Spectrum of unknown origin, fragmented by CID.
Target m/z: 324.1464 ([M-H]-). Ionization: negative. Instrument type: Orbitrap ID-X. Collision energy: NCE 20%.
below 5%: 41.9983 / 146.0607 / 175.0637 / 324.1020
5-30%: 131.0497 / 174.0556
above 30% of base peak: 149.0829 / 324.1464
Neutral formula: C17H19N5O2
Translate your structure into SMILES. CCc1nn(C)c2n[nH]c(NC(=O)C3CCc4cccc(O)c43)c12
Compound: N-{4-ethyl-6-methyl-1H,6H-[1,2]diazolo[3,4-c]pyrazol-3-yl}-7-hydroxy-2,3-dihydro-1H-indene-1-carboxamide
